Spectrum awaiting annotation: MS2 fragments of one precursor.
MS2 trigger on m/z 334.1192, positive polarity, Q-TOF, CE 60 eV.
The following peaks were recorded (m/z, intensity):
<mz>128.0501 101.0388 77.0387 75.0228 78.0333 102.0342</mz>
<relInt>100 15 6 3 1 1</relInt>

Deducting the [M+H]+ adduct from the precursor gives 334.1192 - 1.0073 = 333.1119 Da.
Considering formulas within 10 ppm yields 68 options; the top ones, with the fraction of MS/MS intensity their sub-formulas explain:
C12H15N9OS -0.3 ppm, 100%
C16H16FN3O4 -1.7 ppm, 100%
C19H15N3O3 +1.7 ppm, 100%
C17H17F2N3S +2.4 ppm, 100%
Candidate C19H15N3O3 preferred (+1.7 ppm, RDBE 14); candidates such as C12H15N9OS achieve the same coverage only with more heteroatom kinds.
Given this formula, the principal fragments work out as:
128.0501 C9H6N+, loss of C10H10N2O3
101.0388 C8H5+, loss of C11H11N3O3
77.0387 C6H5+, loss of C13H11N3O3; phenyl
Substructures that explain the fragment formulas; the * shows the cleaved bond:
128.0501 *c1ccc2ccccc2n1
What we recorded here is N-(2-methyl-3-oxo-3,4-dihydro-2H-1,4-benzoxazin-6-yl)quinoline-2-carboxamide, with formula C19H15N3O3 and SMILES CC1Oc2ccc(NC(=O)c3ccc4ccccc4n3)cc2NC1=O.
